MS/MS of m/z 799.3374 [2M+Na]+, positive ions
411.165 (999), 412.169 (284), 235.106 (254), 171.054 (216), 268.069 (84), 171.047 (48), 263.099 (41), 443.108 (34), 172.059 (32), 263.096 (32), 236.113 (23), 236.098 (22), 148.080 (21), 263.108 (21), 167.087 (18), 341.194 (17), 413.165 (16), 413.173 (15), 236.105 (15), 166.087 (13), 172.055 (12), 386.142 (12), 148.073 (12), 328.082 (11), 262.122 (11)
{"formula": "C19H24N4O5", "groups": "carboxylic acid, methoxy, urea, benzene ring, piperidine", "name": "1-({1-[3-(2-methoxyphenyl)-1,2,4-oxadiazol-5-yl]ethyl}carbamoyl)-3-methylpiperidine-4-carboxylic acid", "smiles": "COc1ccccc1-c1noc(C(C)NC(=O)N2CCC(C(=O)O)C(C)C2)n1", "instrument": "Bruker timsTOF Pro 2", "collision_energy": "60 eV", "ccs": "265.7"}
